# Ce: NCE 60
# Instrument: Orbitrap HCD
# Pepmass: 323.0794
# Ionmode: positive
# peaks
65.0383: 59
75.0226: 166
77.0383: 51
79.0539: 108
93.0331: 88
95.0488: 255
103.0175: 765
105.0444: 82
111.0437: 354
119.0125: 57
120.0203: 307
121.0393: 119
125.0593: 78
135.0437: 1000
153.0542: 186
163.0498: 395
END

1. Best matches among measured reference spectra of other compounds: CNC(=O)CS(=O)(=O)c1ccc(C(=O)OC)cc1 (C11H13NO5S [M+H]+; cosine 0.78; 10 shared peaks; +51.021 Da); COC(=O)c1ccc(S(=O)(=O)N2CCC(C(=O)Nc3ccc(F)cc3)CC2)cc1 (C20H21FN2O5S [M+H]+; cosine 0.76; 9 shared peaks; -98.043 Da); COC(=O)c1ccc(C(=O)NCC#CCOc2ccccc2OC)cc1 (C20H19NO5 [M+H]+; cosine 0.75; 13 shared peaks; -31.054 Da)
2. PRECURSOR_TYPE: [M+H]+
3. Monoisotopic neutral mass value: 322.0736
4. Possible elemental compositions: C14H15FN4S2 (-0.3 ppm), C10H16Cl2N6O2 (+2.9 ppm), C9H16ClN6O3P (+3.5 ppm), C11H16F2N4OS2 (-3.8 ppm), C13H14N4O4S (-4.5 ppm); 41 CHNOPSFCl formulas within 5 ppm
5. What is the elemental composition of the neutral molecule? C13H14N4O4S
6. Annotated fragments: 135.0437 C8H7O2+; 119.0125 C7H3O2+; 103.0175 C7H3O+; 95.0488 C6H7O+; 93.0331 C6H5O+; 79.0539 C6H7+; 77.0383 C6H5+; 75.0226 C6H3+
7. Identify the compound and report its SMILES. COC(=O)c1ccc(S(=O)(=O)N2CC(n3ccnn3)C2)cc1
